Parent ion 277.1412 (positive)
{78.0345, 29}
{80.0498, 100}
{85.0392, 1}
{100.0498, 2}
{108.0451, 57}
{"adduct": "[M+H]+", "candidate_formulas": "C12H16N6O2 (+1.6 ppm), C9H17FN6O3 (-2.5 ppm), C11H20F4O3 (-3.4 ppm), C9H20ClF3N4 (+3.9 ppm), C17H18F2O (+4.9 ppm); 20 CHNOPSFCl formulas within 10 ppm", "formula": "C12H16N6O2", "smiles": "CC(C)Oc1ncccc1CNC(=O)Cn1cnnn1", "name": "N-{[2-(propan-2-yloxy)pyridin-3-yl]methyl}-2-(1H-1,2,3,4-tetrazol-1-yl)acetamide", "instrument": "Bruker timsTOF Pro 2", "collision_energy": "60 eV", "ccs": "163.2"}
